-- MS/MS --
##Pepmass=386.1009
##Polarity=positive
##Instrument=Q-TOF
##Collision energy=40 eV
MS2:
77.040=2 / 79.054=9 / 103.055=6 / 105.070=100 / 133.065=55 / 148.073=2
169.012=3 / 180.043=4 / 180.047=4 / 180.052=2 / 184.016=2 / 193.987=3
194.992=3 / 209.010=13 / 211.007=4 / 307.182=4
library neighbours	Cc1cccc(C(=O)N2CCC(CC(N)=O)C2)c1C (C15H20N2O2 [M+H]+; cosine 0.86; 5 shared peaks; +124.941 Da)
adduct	[M+H]+
neutral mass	385.0942
candidate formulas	C17H24NO3PS2 (+0.3 ppm), C8H22ClF2N7O2S2 (+0.8 ppm), C18H16ClN5O3 (-1.4 ppm), C14H25FNO4PS2 (-2.7 ppm); 147 CHNOPSFCl formulas within 10 ppm
formula	C18H16ClN5O3
fragments	133.065 C9H9O+, 105.070 C8H9+, 103.055 C8H7+, 79.054 C6H7+
diagnostic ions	77.040 = phenyl
smiles	COc1cc(-n2cnnn2)c(Cl)cc1C(=O)NC1CCOc2ccccc21
